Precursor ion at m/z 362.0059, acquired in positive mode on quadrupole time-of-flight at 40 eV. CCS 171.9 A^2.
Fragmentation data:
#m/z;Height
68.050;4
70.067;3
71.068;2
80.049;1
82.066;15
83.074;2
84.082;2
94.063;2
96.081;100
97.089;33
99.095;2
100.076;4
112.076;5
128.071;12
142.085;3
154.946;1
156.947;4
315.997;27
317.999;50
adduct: [M+H]+
neutral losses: CH2O2 (formic acid (or H2O + CO)) to 315.997
diagnostic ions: 70.067 = pyrrolinium (proline/pyrrolidine immonium)
formula: C13H16BrNO4S
rdbe: 6
smiles: O=C(O)C1CCCN1CCS(=O)(=O)c1cccc(Br)c1
